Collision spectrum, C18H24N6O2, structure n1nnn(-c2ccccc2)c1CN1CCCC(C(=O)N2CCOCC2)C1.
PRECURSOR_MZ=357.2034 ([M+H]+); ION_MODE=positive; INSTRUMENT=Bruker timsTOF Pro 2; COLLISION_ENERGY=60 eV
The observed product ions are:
  70.0295 89
  70.0659 74
  81.0341 159
  88.0764 155
  94.0658 70
  96.0816 411
  98.0971 508
  100.0765 976
  114.0556 227
  124.0766 149
  126.0921 128
  131.0611 37
  140.1079 145
  142.0864 48
  168.1029 1000
  211.1451 472
